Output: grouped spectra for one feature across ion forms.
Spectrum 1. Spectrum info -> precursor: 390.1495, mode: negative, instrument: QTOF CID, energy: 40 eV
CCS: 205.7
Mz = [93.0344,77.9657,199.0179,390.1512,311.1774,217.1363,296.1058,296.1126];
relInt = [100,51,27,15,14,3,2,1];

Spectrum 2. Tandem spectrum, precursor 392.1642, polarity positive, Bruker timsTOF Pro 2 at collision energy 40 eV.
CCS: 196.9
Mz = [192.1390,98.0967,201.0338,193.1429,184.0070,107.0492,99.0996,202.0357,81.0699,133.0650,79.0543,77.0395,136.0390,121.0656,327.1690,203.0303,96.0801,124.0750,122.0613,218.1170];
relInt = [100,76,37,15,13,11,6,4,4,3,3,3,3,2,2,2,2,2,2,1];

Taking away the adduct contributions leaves 391.1568 from 390.1495 as [M-H]-, 391.1569 from 392.1642 as [M+H]+.
Formula: C19H25N3O4S. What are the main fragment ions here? from the [M-H]- precursor, 311.1774 C19H23N2O2-; 199.0179 C7H7N2O3S-; 93.0344 C6H5O-; 77.9657 NO2S-. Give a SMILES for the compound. Cc1[nH]c(C(=O)N2CCC(COc3ccccc3)CC2)c(C)c1S(N)(=O)=O. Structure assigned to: 2,4-dimethyl-5-[4-(phenoxymethyl)piperidine-1-carbonyl]-1H-pyrrole-3-sulfonamide.
